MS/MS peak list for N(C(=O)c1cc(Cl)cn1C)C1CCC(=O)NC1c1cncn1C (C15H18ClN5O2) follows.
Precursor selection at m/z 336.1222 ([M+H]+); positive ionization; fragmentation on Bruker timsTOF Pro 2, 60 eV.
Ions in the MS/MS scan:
```text
78.034[32] <C5H4N+>
83.061[56] <C4H7N2+>
87.000[29]
95.060[7] <C5H7N2+>
107.061[5] <C6H7N2+>
109.077[7] <C6H9N2+>
114.011[44] <C5H5ClN+>
119.061[6] <C7H7N2+>
136.087[11] <C7H10N3+>
142.006[100] <C6H5ClNO+>
178.098[10] <C9H12N3O+>
```
